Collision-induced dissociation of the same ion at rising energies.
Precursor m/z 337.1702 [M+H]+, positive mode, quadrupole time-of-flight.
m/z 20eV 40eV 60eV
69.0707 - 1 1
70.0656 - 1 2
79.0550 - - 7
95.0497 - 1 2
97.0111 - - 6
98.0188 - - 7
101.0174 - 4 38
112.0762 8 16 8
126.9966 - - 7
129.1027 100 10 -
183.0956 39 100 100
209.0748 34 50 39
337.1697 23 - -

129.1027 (C6H13N2O+) is most intense at low collision energy but is overtaken by 183.0956 (C9H15N2S+) at high collision energy.
1. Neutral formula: C16H24N4O2S
2. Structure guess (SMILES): NC(=O)CC1CC(NC(=O)Nc2ncc(C3CCCCC3)s2)C1
